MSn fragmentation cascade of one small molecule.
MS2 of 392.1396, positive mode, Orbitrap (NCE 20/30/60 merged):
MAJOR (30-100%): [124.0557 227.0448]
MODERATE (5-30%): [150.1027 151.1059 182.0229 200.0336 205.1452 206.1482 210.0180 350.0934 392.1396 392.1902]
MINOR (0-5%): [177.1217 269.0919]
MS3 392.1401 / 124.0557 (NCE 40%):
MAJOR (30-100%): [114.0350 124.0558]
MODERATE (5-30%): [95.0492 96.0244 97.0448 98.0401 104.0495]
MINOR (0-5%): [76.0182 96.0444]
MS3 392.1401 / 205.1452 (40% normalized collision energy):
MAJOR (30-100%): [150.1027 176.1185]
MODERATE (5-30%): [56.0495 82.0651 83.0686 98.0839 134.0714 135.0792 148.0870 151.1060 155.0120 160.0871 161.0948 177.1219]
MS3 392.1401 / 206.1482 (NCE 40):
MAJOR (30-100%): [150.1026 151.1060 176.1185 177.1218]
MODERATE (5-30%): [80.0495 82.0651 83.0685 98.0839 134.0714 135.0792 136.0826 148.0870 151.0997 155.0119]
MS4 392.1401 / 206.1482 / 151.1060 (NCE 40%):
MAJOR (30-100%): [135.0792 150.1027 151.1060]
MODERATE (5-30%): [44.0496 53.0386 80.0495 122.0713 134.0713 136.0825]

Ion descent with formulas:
C17H20ClFN7O+, minus C10H13ClN6O gives C7H7FN+
ADDUCT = [M+H]+
FORMULA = C17H19ClFN7O
SMILES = n1cc(Cl)c(Nc2cc(OC(C)C)n[nH]2)nc1NC(C)c1ccc(F)cn1
NAME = AZ-23
